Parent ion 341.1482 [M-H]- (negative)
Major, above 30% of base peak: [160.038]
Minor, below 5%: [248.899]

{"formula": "C17H21F3N2O2", "fragments": "160.038 C7H5F3N-", "rdbe": "7", "smiles": "O=C(Nc1cccc(C(F)(F)F)c1)C1COCCN1C1CCCC1", "instrument": "Bruker timsTOF Pro 2", "collision_energy": "60 eV", "ccs": "203.8"}
